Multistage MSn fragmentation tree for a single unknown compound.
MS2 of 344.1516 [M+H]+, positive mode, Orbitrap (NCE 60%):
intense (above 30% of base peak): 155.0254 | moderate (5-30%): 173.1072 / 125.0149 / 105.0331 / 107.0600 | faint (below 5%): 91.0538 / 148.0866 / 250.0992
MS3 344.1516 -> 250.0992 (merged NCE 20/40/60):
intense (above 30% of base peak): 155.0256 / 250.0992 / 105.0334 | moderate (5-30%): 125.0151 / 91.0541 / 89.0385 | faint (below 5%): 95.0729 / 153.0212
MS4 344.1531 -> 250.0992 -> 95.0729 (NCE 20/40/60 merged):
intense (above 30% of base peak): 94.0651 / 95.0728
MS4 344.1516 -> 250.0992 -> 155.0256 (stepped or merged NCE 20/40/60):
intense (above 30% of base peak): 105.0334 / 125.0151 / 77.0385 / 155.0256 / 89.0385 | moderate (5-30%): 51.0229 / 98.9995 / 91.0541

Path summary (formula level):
C19H23ClN3O+ -(C5H6N2)-> C14H17ClNO+ -(C8H8ClO)-> C6H9N+
C19H23ClN3O+ -(C5H6N2)-> C14H17ClNO+ -(C6H9N)-> C8H8ClO+
{"formula": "C19H22ClN3O", "name": "2-{1-[(2-chloro-3-methoxyphenyl)methyl]-octahydropyrrolo[2,3-c]pyrrol-5-yl}pyridine", "smiles": "COc1cccc(CN2CCC3CN(c4ccccn4)CC32)c1Cl"}
